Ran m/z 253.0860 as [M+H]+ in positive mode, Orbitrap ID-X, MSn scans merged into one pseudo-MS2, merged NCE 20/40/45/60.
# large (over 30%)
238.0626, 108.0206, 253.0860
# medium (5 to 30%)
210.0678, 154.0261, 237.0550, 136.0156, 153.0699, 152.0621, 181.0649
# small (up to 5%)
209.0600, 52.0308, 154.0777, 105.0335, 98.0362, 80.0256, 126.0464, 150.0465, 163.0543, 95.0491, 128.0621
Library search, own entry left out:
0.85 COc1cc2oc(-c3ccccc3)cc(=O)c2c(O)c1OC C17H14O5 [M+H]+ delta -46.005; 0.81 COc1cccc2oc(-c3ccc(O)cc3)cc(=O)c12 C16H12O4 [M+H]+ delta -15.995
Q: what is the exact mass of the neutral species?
252.0786
Determine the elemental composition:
C16H12O3
Top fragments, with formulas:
238.0626 C15H10O3+; 237.0550 C15H9O3+; 210.0678 C14H10O2+
What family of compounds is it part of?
O-methylated flavonoids
Assigned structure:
COc1cccc2oc(-c3ccccc3)cc(=O)c12
Name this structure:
5-Methoxyflavone
